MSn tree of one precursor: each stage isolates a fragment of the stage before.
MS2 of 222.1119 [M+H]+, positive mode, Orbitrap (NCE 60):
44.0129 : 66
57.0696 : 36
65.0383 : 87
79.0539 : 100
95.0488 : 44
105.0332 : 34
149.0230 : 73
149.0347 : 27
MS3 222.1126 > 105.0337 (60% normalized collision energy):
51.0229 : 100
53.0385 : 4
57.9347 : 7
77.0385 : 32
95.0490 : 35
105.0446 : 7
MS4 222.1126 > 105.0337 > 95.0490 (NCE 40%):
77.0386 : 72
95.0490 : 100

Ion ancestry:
C12H16NO3+ -(C5H11NO2)-> C7H5O+
Q: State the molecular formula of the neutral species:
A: C12H15NO3
Q: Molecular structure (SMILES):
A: CC(C)(C)NC(=O)c1ccc(C(=O)O)cc1
